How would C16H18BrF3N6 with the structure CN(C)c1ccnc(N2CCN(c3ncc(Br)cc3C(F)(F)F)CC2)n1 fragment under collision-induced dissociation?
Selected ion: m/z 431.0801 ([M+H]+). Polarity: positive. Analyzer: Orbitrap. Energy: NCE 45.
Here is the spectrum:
s, over 30%:
165.113 [C8H13N4+] 266.974 [C8H7BrF3N2+]
m, 5 to 30%:
246.968 [C8H6BrF2N2+] 191.129 [C10H15N4+]
w, up to 5%:
189.114 [C10H13N4+] 431.080 [C16H19BrF3N6+]
